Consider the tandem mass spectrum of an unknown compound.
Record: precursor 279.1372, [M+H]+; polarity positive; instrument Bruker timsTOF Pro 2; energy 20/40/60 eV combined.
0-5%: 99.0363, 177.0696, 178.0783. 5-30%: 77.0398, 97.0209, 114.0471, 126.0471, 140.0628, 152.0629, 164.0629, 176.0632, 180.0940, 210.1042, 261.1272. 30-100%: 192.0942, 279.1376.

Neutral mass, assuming [M+H]+: 279.1372 - 1.0073 = 278.1299 Da.
10 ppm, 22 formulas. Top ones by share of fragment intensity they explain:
C19H18O2 -2.7 ppm, 94%
C12H15FN6O +2.8 ppm, 100%
C15H14N6 +6.9 ppm, 89%
Checked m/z 97.0209 again - fits C4H2FN2+ under C12H15FN6O, nothing fits under C19H18O2.
Fragments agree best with C12H15FN6O, which has 8 rings plus double bonds and a +2.8 ppm error.
Main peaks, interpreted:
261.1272 C12H14FN6+, loss of water (H2O)
210.1042 C10H13FN3O+, loss of C2H3N3
192.0942 C10H11FN3+, loss of C2H5N3O
180.0940 C9H11FN3+, loss of C3H5N3O
152.0629 C7H7FN3+, loss of C5H9N3O
126.0471 C5H5FN3+, loss of C7H11N3O
97.0209 C4H2FN2+, loss of C8H14N4O
Substructures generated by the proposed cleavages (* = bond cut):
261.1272 *C1(Cn2ccnn2)CCCN(c2ncc(F)cn2)C1
210.1042 *CC1(O)CCCN(c2ncc(F)cn2)C1
192.0942 *CC1(*)CCCN(c2ncc(F)cn2)C1
180.0940 *C1(*)CCCN(c2ncc(F)cn2)C1
Candidate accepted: OC1(Cn2ccnn2)CCCN(c2ncc(F)cn2)C1, C12H15FN6O.
